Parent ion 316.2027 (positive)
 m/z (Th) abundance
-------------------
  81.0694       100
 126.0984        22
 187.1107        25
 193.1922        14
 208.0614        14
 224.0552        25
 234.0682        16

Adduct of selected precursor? [M+H]+
Exact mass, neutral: 315.1947
Write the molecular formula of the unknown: C18H25N3O2
Predicted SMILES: Cc1c(C(NCCN2CCNC2=O)C(C)C)oc2ccccc12
MS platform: Bruker timsTOF Pro 2
Collision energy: 20/40/60 eV combined
CCS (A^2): 252.8
